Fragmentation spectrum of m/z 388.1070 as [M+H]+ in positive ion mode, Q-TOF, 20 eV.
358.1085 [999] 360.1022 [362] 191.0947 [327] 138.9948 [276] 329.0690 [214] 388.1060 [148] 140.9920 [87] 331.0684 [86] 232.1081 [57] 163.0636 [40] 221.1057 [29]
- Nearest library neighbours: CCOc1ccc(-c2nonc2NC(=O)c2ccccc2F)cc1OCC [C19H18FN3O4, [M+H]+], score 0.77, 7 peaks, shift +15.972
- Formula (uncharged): C19H18ClN3O4
- Fragment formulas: 232.1081 C12H14N3O2+; 138.9948 C7H4ClO+
- Putative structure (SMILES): CCOc1ccc(-c2nonc2NC(=O)c2ccc(Cl)cc2)cc1OCC
